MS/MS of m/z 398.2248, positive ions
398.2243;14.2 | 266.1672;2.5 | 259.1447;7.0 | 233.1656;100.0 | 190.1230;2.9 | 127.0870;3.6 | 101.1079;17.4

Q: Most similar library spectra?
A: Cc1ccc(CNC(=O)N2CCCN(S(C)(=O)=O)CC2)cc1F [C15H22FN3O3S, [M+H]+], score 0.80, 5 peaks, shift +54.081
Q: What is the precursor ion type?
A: [M+H]+
Q: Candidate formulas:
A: C13H29F2N9OS (-2.2 ppm), C23H28FN3O2 (+2.4 ppm), C18H37ClNO4P (+6.7 ppm); 56 CHNOPSFCl formulas within 10 ppm
Q: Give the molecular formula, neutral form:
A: C23H28FN3O2
Q: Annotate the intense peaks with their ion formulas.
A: 259.1447 C15H19N2O2+, 127.0870 C6H11N2O+, 101.1079 C5H13N2+
Q: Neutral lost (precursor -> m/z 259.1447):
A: C8H10FN
Q: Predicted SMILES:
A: O=C(CCc1ccccc1)N1CCCN(C(=O)NCCc2ccc(F)cc2)CC1
Q: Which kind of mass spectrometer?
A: Bruker timsTOF Pro 2
Q: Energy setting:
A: 20 eV
Q: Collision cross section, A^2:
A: 189.3
